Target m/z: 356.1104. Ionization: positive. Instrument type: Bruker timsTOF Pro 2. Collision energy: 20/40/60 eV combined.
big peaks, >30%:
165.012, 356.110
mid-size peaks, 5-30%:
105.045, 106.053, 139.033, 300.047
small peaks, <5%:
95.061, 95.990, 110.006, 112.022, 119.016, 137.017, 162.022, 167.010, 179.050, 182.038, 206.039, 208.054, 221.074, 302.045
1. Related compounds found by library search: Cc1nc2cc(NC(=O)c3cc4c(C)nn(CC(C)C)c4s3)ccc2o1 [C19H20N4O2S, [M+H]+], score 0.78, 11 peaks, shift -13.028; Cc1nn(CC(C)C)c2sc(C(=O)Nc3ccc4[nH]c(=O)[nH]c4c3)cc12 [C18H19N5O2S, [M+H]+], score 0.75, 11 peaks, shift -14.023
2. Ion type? [M+H]+
3. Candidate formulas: C8H18F4N5O4P (-0.4 ppm), C15H21N3O3S2 (+1.9 ppm), C14H17N3O8 (+4.4 ppm), C17H22ClNO3S (+6.3 ppm), C19H17NO6 (-6.9 ppm); 89 CHNOPSFCl formulas within 10 ppm
4. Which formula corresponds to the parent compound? C15H21N3O3S2
5. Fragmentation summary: 300.047 C11H14N3O3S2+, 165.012 C7H5N2OS+, 139.033 C6H7N2S+
6. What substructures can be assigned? amide, sulfone, thiophene, pyrazole
7. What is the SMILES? Cc1nn(CC(C)C)c2sc(C(=O)NC3CCS(=O)(=O)C3)cc12
